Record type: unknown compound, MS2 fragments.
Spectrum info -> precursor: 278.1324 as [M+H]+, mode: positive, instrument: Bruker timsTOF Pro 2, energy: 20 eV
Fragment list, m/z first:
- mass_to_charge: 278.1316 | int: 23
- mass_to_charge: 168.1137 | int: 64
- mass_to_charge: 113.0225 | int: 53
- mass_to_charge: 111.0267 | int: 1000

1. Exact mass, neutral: 277.1249
2. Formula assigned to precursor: C14H20N3OS+
3. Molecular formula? C14H19N3OS
4. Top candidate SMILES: Cc1noc(C2CCN(Cc3ccc(C)s3)CC2)n1
